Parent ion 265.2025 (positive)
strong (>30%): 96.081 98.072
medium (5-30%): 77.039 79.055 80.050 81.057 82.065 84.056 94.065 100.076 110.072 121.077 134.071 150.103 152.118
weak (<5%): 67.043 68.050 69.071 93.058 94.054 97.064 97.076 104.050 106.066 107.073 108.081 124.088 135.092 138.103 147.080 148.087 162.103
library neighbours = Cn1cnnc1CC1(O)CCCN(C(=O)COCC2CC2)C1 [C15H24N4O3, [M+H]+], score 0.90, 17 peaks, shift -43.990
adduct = [M+H]+
formula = C14H24N4O
smiles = CC(C)=CCN1CCCC(O)(Cc2nncn2C)C1
instrument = Bruker timsTOF Pro 2
collision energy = 60 eV
ccs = 162.6
